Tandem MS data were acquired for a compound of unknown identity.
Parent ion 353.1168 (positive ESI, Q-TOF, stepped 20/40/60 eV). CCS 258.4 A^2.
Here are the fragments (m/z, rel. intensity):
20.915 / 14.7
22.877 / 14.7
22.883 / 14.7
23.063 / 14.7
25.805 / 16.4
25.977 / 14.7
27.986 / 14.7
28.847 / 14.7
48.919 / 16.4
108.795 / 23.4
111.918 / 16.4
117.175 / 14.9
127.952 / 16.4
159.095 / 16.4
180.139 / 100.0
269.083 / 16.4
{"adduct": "[M+H]+", "formula": "C16H20N2O5S", "groups": "carboxylic acid, amide, sulfonamide, benzene ring, piperidine", "smiles": "O=C(O)C1CCCN(S(=O)(=O)C2CN(C(=O)c3ccccc3)C2)C1"}
